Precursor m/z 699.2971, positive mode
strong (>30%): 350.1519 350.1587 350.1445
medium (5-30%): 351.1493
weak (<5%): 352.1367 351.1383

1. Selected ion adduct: [2M+H]+
2. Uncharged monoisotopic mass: 349.1436
3. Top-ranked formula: C15H22F3N3OS
4. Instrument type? Bruker timsTOF Pro 2
5. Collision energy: 20 eV
